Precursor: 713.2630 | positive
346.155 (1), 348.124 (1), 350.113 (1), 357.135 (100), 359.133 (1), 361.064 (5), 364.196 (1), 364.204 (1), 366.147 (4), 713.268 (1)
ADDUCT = [2M+H]+
FORMULA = C21H16N4O2
FRAGMENTS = 357.135 C21H17N4O2+
INSTRUMENT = Bruker timsTOF Pro 2
COLLISION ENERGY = 20 eV
CCS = 250.2
